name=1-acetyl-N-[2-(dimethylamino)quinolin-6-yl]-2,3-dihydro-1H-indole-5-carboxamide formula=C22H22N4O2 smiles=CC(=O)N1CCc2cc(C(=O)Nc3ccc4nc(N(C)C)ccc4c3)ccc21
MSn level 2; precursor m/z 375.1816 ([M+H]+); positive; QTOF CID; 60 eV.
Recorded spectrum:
above 30% of base peak | 146.061 [C9H8NO+]
5-30% | 118.066 [C8H8N+], 144.045 [C9H6NO+], 172.088 [C10H10N3+], 188.071 [C11H10NO2+], 305.153, 331.156 [C20H19N4O+]
below 5% | 91.055 [C7H7+], 117.058 [C8H7N+], 120.081 [C8H10N+], 145.077 [C9H9N2+], 171.056 [C10H7N2O+], 174.079 [C10H10N2O+], 187.111, 189.103, 214.098 [C12H12N3O+]
CCS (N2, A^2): 203.6
